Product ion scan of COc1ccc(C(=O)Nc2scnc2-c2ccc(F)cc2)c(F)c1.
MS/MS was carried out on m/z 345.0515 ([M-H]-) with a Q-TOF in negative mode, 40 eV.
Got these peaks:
(345.052, 4) <C17H11F2N2O2S->
(311.030, 3) <C16H8FN2O2S->
(235.068, 6)
(192.017, 100) <C9H5FN2S->
(191.008, 3) <C9H4FN2S->
(165.007, 6)
(159.037, 11)
(125.041, 10) <C7H6FO->
(110.017, 3) <C6H3FO->
(105.034, 12) <C7H5O->
(95.030, 4) <C6H4F->
CCS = 176.6
